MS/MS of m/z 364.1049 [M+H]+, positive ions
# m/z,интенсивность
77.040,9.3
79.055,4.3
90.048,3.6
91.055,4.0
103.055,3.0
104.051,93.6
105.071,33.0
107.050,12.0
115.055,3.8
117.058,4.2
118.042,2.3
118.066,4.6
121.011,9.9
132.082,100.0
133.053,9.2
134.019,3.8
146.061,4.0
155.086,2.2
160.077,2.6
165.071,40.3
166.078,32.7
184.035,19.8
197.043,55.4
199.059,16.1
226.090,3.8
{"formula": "C18H21NO3S2", "fragments": "199.059 C13H11S+, 197.043 C13H9S+, 132.082 C9H10N+, 121.011 C7H5S+, 104.051 C7H6N+", "smiles": "CCS(=O)(=O)CCNC(=O)C(Sc1ccccc1)c1ccccc1", "instrument": "Bruker timsTOF Pro 2", "collision_energy": "60 eV", "ccs": "182.1"}
